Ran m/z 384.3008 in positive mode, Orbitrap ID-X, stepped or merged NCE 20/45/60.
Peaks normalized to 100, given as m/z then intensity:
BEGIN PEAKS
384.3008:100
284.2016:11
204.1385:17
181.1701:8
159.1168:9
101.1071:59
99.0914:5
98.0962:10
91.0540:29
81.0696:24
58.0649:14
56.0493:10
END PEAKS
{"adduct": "[M+H]+", "formula": "C24H37N3O", "smiles": "C1(N2CCN(C)CC2)CCC(NC(=O)C2CCC(c3ccccc3)CC2)CC1"}
